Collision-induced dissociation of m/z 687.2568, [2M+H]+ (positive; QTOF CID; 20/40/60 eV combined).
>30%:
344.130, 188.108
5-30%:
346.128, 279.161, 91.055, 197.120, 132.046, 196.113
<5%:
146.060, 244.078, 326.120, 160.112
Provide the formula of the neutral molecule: C19H21NO3S. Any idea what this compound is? 2-methyl-N-[3-(phenylmethanesulfonylmethyl)phenyl]cyclopropane-1-carboxamide. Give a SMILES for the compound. CC1CC1C(=O)Nc1cccc(CS(=O)(=O)Cc2ccccc2)c1.
